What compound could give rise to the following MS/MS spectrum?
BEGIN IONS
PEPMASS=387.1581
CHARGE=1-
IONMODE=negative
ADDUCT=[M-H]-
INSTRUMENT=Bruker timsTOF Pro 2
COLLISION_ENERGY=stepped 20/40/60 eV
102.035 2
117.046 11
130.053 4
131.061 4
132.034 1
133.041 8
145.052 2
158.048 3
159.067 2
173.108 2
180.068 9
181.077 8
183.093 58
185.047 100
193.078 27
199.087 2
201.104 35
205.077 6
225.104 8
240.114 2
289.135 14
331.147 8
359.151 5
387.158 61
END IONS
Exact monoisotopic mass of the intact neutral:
388.1648
Composition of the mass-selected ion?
C21H19N6O2-
Which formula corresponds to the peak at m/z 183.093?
C12H11N2-
m/z 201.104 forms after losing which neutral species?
C9H6N4O
Formula:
C21H20N6O2
Degree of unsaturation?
15
Which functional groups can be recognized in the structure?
amide, lactam, benzene ring
Identify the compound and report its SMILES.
O=C(Cn1nnc(-c2ccccc2)n1)N1c2ccccc2NC(=O)C12CCCC2
What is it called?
1'-[2-(5-phenyl-2H-1,2,3,4-tetrazol-2-yl)acetyl]-3',4'-dihydro-1'H-spiro[cyclopentane-1,2'-quinoxalin]-3'-one
